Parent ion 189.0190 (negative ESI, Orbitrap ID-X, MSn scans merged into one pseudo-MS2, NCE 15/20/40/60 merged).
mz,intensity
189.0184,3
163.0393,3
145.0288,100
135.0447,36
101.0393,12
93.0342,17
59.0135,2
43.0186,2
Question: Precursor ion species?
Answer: [M-H]-
Question: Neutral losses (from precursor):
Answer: CO2 (carbon dioxide) to 145.0288
Question: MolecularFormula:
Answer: C10H6O4
Question: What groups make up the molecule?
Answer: carboxylic acid, benzene ring
Question: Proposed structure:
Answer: O=C(O)c1cc(=O)c2ccccc2o1
Question: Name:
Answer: chromocarb
